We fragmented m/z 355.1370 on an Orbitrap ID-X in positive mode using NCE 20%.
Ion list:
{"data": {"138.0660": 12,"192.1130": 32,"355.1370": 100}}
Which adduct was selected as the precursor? [M+H]+
Candidate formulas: C21H20ClFN2 (-0.5 ppm), C16H17F3N4O2 (-1.8 ppm), C15H24F2O5S (-4.3 ppm), C16H23ClN4OS (+4.6 ppm); 45 CHNOPSFCl formulas within 5 ppm
Deduce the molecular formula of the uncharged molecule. C16H17F3N4O2
Precursor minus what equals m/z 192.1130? C6H4F3NO
Structure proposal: Cn1ccnc(N2CCC(COc3cccc(C(F)(F)F)n3)C2)c1=O
